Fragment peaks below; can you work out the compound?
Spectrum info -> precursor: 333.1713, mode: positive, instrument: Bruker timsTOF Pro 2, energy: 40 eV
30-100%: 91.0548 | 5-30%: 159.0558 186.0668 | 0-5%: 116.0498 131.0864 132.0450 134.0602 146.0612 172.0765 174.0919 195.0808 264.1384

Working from [M+H]+: M = 333.1713 - 1.0073 = 332.1640 Da.
Mass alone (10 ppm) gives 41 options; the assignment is C20H20N4O, error +0.9 ppm, RDBE 13.
Going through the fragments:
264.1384 C18H18NO+, loss of C2H3N3
195.0808 C14H11O+, loss of C6H10N4
186.0668 C10H8N3O+, loss of C10H13N
131.0864 C10H11+, loss of C10H10N4O
91.0548 C7H7+, loss of C13H14N4O; benzyl/tropylium
Cleaved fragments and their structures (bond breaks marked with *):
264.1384 *Cc1ccccc1C(=O)N(Cc1ccccc1)C1CC1
186.0668 *C(=O)c1ccccc1Cn1cncn1
91.0548 *Cc1ccccc1
Output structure O=C(c1ccccc1Cn1cncn1)N(Cc1ccccc1)C1CC1, formula C20H20N4O.
